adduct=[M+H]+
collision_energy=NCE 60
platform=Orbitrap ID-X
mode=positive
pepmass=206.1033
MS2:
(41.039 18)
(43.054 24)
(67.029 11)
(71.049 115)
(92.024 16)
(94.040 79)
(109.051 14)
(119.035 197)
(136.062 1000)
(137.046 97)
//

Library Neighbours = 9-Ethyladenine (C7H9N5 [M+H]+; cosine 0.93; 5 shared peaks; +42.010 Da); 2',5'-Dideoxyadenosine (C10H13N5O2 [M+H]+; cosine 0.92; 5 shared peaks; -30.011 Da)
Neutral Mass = 205.0964
Formula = C9H11N5O
Precursor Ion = C9H12N5O+
Fragments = 136.062 C5H6N5+; 119.035 C5H3N4+; 71.049 C4H7O+
Diagnostic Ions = 136.062 = protonated adenine
Smiles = Nc1ncnc2c1ncn2C1CCCO1
